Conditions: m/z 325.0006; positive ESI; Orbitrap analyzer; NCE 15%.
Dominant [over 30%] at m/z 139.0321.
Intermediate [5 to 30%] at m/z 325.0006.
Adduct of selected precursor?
[M+H]+
Anyone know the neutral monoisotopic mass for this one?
323.9932
Candidate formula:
C13H13BrN2OS
Major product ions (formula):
139.0321 C6H7N2S+
Anyone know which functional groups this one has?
thioether; benzene ring; pyrimidine; aryl bromide
Output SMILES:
c1(C)ccc(OCCSc2ncccn2)c(Br)c1
